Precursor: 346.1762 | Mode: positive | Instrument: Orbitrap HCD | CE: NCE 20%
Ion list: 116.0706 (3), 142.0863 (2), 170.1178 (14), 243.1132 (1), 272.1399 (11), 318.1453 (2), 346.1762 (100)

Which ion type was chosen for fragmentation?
[M+H]+
Formula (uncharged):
C18H23N3O4
Groups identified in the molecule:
ester; imide; tertiary amine; urea; benzene ring; piperidine
Can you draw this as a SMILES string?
CCOC(=O)CN1CCC(N2CC(=O)N(c3ccccc3)C2=O)CC1
